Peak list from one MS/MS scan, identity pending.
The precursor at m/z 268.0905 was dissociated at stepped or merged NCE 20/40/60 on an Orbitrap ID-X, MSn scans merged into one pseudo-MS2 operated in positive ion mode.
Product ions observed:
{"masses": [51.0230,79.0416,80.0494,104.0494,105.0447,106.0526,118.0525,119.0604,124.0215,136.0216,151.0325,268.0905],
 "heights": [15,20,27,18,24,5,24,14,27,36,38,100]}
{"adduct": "[M+H]+", "neutral_mass": "267.0830", "precursor_ion": "C15H14N3S+", "fragments": "104.0494 C7H6N+; 80.0494 C5H6N+; 79.0416 C5H5N+", "formula": "C15H13N3S", "rdbe": "11", "class": "Benzene and substituted derivatives / Aniline and substituted anilines", "groups": "aniline nitrogen; benzene ring; pyridine; thiazole", "smiles": "Cc1cccc(Nc2nc(-c3ccncc3)cs2)c1"}
